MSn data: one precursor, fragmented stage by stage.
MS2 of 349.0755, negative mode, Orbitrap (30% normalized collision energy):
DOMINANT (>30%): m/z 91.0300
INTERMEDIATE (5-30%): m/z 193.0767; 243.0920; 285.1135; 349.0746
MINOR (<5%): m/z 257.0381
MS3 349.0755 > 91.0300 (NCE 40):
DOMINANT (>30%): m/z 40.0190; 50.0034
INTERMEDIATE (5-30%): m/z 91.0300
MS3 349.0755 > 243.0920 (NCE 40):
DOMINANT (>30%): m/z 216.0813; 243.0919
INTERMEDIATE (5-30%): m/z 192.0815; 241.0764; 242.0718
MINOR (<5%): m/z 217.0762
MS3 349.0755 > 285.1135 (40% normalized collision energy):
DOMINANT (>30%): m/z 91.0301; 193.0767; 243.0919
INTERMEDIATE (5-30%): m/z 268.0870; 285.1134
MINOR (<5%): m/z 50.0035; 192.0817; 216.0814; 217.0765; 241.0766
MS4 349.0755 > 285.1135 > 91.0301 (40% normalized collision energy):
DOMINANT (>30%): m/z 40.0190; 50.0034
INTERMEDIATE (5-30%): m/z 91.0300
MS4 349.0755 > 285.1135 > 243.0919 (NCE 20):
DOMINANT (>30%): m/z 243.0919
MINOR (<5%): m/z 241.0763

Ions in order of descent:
C18H13N4O2S- -(C13H10N2O2S)-> C5H3N2-
ADDUCT	[M-H]-
FORMULA	C18H14N4O2S
SMILES	N#Cc1ccc(-c2ccc(S(=O)(=O)Nc3cccc(N)n3)cc2)cc1
